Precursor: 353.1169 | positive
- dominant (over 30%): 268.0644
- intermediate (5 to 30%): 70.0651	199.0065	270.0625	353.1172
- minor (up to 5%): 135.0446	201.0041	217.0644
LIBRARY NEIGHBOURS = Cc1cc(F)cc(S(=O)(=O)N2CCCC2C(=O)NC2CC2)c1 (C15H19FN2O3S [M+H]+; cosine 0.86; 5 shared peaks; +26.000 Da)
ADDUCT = [M+H]+
NEUTRAL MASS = 352.1093
FORMULA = C16H20N2O5S
FRAGMENTS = 268.0644 C12H14NO4S+, 199.0065 C8H7O4S+, 70.0651 C4H8N+
DIAGNOSTIC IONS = 70.0651 = pyrrolinium (proline/pyrrolidine immonium)
SMILES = C=CCNC(=O)C1CCCN1S(=O)(=O)c1ccc2c(c1)OCCO2
INSTRUMENT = Bruker timsTOF Pro 2
COLLISION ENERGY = 20 eV
CCS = 179.2
